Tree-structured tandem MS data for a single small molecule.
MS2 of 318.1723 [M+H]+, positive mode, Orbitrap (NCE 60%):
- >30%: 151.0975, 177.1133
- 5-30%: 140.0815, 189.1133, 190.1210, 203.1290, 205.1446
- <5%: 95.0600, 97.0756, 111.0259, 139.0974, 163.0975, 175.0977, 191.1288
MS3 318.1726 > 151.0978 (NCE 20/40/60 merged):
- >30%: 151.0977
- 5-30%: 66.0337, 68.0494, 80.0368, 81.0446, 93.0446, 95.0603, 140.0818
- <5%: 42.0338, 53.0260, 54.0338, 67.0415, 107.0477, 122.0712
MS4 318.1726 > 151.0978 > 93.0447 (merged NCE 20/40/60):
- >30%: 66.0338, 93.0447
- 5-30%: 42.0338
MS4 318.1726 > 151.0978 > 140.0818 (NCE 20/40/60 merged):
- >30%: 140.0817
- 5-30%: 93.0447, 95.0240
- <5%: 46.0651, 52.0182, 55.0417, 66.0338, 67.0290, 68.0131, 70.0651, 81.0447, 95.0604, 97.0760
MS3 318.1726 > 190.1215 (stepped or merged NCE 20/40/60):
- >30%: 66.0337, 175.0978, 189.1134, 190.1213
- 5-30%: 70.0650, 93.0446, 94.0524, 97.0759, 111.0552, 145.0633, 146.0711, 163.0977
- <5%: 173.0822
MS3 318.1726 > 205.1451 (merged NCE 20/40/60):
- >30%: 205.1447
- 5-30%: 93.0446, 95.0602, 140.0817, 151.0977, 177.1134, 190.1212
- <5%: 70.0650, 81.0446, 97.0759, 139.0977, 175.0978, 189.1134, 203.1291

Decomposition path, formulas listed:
C16H21FN5O+ -(C9H10FNO)-> C7H11N4+ -(C2H6N2)-> C5H5N2+
C16H21FN5O+ -(C5H4FNO)-> C11H17N4+
1. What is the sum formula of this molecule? C16H20FN5O
2. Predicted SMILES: CN(C)c1ccnc(N2CCC(COc3ccc(F)cn3)C2)n1
3. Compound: 2-(3-{[(5-fluoropyridin-2-yl)oxy]methyl}pyrrolidin-1-yl)-N,N-dimethylpyrimidin-4-amine
